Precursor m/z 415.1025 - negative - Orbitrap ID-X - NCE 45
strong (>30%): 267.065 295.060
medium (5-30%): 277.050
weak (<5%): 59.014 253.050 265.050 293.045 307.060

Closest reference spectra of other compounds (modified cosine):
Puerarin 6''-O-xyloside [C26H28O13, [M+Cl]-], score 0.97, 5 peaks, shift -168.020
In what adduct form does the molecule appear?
[M-H]-
Formula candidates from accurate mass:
C15H27ClFN2O4PS (-0.9 ppm), C15H18F6N4OS (-1.9 ppm), C13H21F5O9 (-1.9 ppm), C21H20O9 (-2.3 ppm), C20H18ClF5N2 (+4.6 ppm); 116 CHNOPSFCl formulas within 5 ppm
Identify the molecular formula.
C21H20O9
What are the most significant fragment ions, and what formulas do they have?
295.060 C17H11O5-; 277.050 C17H9O4-; 267.065 C16H11O4-
Assign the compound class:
Isoflavonoid C-glycosides
NP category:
Shikimates and Phenylpropanoids / Isoflavonoids
Candidate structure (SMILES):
O=c1c(-c2ccc(O)cc2)coc2c(C3OC(CO)C(O)C(O)C3O)c(O)ccc12
Substance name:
Puerarin
